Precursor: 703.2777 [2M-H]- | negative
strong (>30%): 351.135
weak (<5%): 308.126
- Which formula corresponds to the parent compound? C20H20N2O4
- Precursor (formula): C40H39N4O8-
- Which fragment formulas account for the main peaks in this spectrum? 351.135 C20H19N2O4-
- MS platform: Bruker timsTOF Pro 2
- Which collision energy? 20 eV
- Collision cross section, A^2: 231.1
